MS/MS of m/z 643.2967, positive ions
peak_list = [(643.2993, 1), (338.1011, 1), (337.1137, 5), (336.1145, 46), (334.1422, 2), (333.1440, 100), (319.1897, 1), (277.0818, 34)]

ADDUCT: [2M+Na]+
NEUTRAL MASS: 310.1542
FORMULA: C16H18N6O
FRAGMENTS: 333.1440 C16H18N6NaO+, 277.0818 C12H10N6NaO+
SMILES: CC(C)(C)n1c(NC(=O)c2nccnc2N)nc2ccccc21
NAME: 3-amino-N-(1-tert-butyl-1H-1,3-benzodiazol-2-yl)pyrazine-2-carboxamide
INSTRUMENT: Bruker timsTOF Pro 2
COLLISION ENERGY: stepped 20/40/60 eV
CCS: 253.8
